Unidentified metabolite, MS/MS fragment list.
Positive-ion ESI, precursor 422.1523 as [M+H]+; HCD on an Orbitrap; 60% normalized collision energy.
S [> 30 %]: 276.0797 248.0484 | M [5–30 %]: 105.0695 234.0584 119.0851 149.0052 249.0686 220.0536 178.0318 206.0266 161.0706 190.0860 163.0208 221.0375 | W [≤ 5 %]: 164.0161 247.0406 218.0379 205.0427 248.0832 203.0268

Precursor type [M+H]+; M(neutral) = 422.1523 - 1.0073 = 421.1450 Da.
Formula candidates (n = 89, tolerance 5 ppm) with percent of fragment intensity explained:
C17H24N7O2PS +0.1 ppm, 100%
C18H24ClN7OS -0.3 ppm, 97%
C18H23F4N3O2S +0.7 ppm, 96%
C16H20FN9O2S +1.3 ppm, 100%
C23H23N3O3S -2.3 ppm, 100%
Parsimony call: C23H23N3O3S (-2.3 ppm, RDBE 14) beats C17H24N7O2PS, which covers the fragments equally but needs more heteroatom kinds.
Fragment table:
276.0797 C13H14N3O2S+, loss of C10H10O
248.0484 C11H10N3O2S+, loss of C12H14O
220.0536 C10H10N3OS+, loss of C13H14O2
218.0379 C10H8N3OS+, loss of C13H16O2
205.0427 C10H9N2OS+, loss of C13H15NO2
119.0851 C9H11+, loss of C14H13N3O3S
105.0695 C8H9+, loss of C15H15N3O3S
The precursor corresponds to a C23H23N3O3S species with structure CCN1C(=O)COc2ccc(-c3csc(NC(=O)CCc4ccc(C)cc4)n3)cc21.
Into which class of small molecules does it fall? Organoheterocyclic compounds > Benzoxazines > Benzoxazinones
